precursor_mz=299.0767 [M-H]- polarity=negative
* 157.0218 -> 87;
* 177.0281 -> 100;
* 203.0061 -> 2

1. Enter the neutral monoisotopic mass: 300.0834
2. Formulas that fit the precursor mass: C13H16O8 (-1.8 ppm), C12H11F3N4O2 (+1.9 ppm), C11H17N4O2PS (+10.0 ppm); 47 CHNOPSFCl formulas within 10 ppm
3. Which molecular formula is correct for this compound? C12H11F3N4O2
4. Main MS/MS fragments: 177.0281 C6H4F3N2O-; 157.0218 C6H3F2N2O-
5. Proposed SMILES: CC(C(=O)Nc1cc(C(F)(F)F)c[nH]c1=O)n1ccnc1
6. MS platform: Bruker timsTOF Pro 2
7. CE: 40 eV
8. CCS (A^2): 163.4
